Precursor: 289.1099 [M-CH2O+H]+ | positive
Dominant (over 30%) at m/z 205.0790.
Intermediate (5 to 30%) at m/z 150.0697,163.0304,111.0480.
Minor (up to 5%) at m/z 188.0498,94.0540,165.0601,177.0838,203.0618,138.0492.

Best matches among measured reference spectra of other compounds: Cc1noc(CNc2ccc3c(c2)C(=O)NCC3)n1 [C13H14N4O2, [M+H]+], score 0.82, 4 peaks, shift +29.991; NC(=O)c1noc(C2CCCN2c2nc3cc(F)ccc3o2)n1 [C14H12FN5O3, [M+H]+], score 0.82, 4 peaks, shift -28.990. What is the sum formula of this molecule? C15H15FN4O3. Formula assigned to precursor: C14H14FN4O2+. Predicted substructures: methoxy, benzene ring, pyrrolidine, aryl fluoride. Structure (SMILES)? COC1CC(c2nc(C)no2)N(c2nc3cc(F)ccc3o2)C1. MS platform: Bruker timsTOF Pro 2. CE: 40 eV. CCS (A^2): 159.8.
